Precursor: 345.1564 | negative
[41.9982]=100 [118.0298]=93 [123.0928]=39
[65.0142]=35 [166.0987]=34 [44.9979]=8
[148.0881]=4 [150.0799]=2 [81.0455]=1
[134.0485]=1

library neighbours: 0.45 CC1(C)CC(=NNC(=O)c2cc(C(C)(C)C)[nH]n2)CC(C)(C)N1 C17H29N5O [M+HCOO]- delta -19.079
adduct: [M+HCOO]-
neutral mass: 300.1586
candidate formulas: C16H28OS2 (+0.1 ppm), C16H20N4O2 (-1.4 ppm), C9H17FN10O (+3.7 ppm); 14 CHNOPSFCl formulas within 5 ppm
formula: C16H20N4O2
fragments: 166.0987 C8H12N3O-; 148.0881 C8H10N3-; 123.0928 C7H11N2-; 118.0298 C7H4NO-; 65.0142 C3HN2-; 41.9982 CNO-
groups: amide, methoxy, benzene ring, pyrazole
smiles: COc1ccc(C=NNC(=O)c2cc(C(C)(C)C)[nH]n2)cc1
instrument: Orbitrap ID-X
collision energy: NCE 60%
